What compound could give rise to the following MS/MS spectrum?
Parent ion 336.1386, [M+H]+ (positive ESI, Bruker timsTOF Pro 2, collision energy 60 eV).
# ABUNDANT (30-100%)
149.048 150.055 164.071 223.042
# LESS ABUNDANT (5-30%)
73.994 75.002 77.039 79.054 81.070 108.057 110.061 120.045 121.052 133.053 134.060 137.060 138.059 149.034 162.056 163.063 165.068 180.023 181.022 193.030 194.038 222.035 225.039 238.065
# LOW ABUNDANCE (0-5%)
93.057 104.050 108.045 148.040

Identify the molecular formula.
C16H21N3O3S
Report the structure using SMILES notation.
COc1ccc(-c2nnc(SCC3CCCCO3)[nH]2)c(OC)c1
